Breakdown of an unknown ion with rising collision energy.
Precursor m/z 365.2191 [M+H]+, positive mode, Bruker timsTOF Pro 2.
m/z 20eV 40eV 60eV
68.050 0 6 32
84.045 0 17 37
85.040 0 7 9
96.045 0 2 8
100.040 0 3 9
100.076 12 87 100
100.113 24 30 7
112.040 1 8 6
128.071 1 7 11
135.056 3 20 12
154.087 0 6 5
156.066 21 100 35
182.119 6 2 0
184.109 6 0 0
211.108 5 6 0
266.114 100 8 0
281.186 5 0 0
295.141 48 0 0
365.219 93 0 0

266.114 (C12H16N3O4+) dominates at low energy and 100.076 (C5H10NO+) at high energy.
{"formula": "C18H28N4O4", "smiles": "CCC(CC)N1CC(C(=O)N2CC(OC)CC2c2nnc(C)o2)CC1=O"}
